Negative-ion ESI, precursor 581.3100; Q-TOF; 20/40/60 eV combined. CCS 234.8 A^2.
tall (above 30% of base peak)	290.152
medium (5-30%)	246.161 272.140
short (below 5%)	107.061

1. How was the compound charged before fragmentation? [2M-H]-
2. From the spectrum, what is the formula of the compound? C15H21N3O3
3. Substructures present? carboxylic acid; amide; piperidine; pyrazole
4. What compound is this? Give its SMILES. O=C(O)CCC1CCCN(C(=O)c2cc(C3CC3)[nH]n2)C1
